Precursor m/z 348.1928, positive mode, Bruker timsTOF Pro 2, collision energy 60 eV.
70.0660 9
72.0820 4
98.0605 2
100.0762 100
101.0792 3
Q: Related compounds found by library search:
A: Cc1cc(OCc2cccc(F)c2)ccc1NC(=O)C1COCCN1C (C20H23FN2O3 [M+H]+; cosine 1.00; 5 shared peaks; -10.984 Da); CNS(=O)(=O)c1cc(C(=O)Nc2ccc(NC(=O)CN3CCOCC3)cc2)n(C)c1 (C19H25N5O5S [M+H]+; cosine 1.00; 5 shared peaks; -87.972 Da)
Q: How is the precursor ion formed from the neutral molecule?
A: [M+H]+
Q: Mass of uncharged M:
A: 347.1845
Q: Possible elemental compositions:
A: C17H30ClNO4 (-2.3 ppm), C18H25N3O4 (+2.9 ppm), C13H25F4N3O3 (+6.7 ppm), C16H24F3N3O2 (+10.0 ppm); 35 CHNOPSFCl formulas within 10 ppm
Q: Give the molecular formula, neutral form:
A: C18H25N3O4
Q: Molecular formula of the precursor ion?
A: C18H26N3O4+
Q: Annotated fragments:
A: 100.0762 C5H10NO+, 72.0820 C4H10N+, 70.0660 C4H8N+
Q: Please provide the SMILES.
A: CN1C(=O)C(C)(C)COc2ccc(NC(=O)CN3CCOCC3)cc21
Q: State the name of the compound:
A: 2-(morpholin-4-yl)-N-(3,3,5-trimethyl-4-oxo-2,3,4,5-tetrahydro-1,5-benzoxazepin-7-yl)acetamide
